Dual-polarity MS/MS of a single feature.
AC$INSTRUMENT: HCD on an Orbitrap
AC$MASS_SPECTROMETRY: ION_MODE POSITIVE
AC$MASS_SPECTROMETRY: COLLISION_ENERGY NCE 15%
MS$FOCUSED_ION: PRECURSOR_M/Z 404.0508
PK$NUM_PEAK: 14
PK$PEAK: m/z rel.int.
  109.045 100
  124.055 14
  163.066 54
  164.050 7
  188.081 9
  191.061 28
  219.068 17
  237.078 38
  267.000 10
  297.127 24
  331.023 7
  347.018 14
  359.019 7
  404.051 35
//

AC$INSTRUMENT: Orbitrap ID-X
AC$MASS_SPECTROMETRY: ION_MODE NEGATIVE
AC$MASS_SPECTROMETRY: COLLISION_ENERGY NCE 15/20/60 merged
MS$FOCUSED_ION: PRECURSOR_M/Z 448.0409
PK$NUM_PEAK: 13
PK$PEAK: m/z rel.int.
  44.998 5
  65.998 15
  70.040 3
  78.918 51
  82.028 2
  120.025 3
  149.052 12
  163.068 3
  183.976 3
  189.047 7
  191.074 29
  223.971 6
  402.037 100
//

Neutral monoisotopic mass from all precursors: 403.0435 from 404.0508 as [M+H]+; 403.0427 from 448.0409 as [M+HCOO]-.
- Chemical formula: C17H15BrFN5O
- Peak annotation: from the [M+HCOO]- precursor, 402.037 C17H14BrFN5O-; 191.074 C9H8FN4-; 189.047 C10H6FN2O-; 183.976 C7H7BrN-; 78.918 Br-
- SMILES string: Cc1ccc(NC(=O)c2nnn(Cc3ccc(F)cc3)c2N)c(Br)c1
